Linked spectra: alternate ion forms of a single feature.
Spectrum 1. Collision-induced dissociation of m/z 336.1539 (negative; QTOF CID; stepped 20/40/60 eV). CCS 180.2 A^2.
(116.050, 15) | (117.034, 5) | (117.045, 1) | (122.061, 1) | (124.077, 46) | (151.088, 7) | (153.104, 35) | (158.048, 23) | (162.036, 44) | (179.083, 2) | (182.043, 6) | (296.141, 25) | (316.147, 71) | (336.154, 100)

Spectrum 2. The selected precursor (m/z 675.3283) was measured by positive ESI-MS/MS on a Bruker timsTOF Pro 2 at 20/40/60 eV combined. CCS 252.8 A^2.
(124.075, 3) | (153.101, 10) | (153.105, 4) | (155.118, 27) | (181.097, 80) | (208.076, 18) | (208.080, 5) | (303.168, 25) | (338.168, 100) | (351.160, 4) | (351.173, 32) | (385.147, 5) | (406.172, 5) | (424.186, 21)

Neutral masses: 337.1612 from 336.1539 as [M-H]-, 337.1605 from 675.3283 as [2M+H]+.
{"formula": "C17H21F2N3O2", "fragments": "from the [2M+H]+ precursor, 338.168 C17H22F2N3O2+, 181.097 C9H13N2O2+, 155.118 C8H15N2O+, 153.101 C8H13N2O+", "smiles": "CN1CC2C(CCCN2C(=O)NC(c2ccccc2)C(F)F)C1=O"}
